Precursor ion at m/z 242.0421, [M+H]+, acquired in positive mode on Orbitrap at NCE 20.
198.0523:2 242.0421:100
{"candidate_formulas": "C11H6F3NO2 (-1.0 ppm), C6H12NO7P (-1.3 ppm), C7H12ClNO6 (-2.0 ppm), C6H7ClF3N5 (+2.6 ppm); 11 CHNOPSFCl formulas within 5 ppm", "formula": "C11H6F3NO2", "groups": "carboxylic acid; benzene ring; pyridine; trifluoromethyl", "smiles": "O=C(O)c1cnc2ccccc2c1C(F)(F)F", "name": "4-(trifluoromethyl)quinoline-3-carboxylic Acid"}
